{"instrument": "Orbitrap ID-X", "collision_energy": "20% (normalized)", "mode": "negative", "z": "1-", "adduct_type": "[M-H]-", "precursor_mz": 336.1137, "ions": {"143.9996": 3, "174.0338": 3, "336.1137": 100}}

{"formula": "C14H19N5O3S", "groups": "methoxy; sulfonamide; pyridine; piperazine; pyrazole", "smiles": "COc1ccnc(N2CCN(S(=O)(=O)c3cn[nH]c3C)CC2)c1"}
